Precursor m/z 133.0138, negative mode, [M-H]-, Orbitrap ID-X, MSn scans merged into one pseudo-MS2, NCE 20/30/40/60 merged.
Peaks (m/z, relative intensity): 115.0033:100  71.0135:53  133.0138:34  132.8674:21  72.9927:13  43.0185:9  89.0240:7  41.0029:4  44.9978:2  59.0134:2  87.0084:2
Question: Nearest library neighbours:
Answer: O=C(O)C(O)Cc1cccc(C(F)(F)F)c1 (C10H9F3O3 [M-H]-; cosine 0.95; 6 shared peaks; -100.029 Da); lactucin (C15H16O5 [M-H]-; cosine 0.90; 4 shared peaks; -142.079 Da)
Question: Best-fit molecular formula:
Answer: C4H6O5
Question: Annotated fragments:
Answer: 115.0033 C4H3O4-, 89.0240 C3H5O3-, 72.9927 C2HO3-, 71.0135 C3H3O2-, 43.0185 C2H3O-, 41.0029 C2HO-
Question: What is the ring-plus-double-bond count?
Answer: 2
Question: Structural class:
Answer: Organic acids and derivatives > Hydroxy acids and derivatives > Beta hydroxy acids and derivatives
Question: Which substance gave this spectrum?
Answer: malic acid
Question: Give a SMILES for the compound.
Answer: O=C(O)CC(O)C(=O)O
Question: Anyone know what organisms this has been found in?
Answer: Vaccinium macrocarpon, Caenorhabditis elegans, Rheum rhabarbarum and 23 more
